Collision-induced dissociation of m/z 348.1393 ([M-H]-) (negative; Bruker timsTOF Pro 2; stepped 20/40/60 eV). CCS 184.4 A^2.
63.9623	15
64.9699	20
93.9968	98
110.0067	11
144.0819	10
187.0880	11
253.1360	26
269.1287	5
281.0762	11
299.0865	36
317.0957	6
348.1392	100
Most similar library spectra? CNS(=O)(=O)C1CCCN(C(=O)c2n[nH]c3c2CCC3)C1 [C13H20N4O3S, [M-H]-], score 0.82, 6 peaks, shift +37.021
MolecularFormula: C17H23N3O3S
Assigned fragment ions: 317.0957 C16H17N2O3S-; 299.0865 C16H15N2O2S-; 253.1360 C16H17N2O-; 187.0880 C11H11N2O-; 144.0819 C10H10N-; 93.9968 CH4NO2S-; 64.9699 HO2S-; 63.9623 O2S-
Neutral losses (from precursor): CH5N (methylamine) to 317.0957
Structural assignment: C1(S(=O)(=O)NC)CCN(C(=O)c2cc3c(C)cc(C)cc3[nH]2)CC1
